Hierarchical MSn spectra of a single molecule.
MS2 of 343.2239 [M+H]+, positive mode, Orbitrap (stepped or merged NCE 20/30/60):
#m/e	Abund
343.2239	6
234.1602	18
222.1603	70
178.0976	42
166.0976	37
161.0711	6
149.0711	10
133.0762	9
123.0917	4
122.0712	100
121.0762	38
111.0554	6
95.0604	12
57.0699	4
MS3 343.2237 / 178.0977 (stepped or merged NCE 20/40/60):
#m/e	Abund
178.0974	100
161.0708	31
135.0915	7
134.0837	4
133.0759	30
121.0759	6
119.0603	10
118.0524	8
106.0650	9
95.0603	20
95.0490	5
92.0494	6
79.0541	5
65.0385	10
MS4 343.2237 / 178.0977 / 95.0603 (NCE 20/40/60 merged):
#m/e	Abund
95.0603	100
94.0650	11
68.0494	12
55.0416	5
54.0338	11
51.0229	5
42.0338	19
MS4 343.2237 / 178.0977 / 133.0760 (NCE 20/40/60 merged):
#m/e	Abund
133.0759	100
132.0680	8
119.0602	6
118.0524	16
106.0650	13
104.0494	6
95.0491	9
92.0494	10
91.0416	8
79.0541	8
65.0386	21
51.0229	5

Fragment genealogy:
C18H27N6O+, minus C9H15N3 gives C9H12N3O+, minus C4H5NO gives C5H7N2+
C18H27N6O+, minus C9H15N3 gives C9H12N3O+, minus CH3NO gives C8H9N2+
Top-ranked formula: C18H26N6O
Identify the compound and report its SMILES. Cc1cnc(NCC2CC(=O)N(C(C)(C)C)C2c2cnn(C)c2)nc1
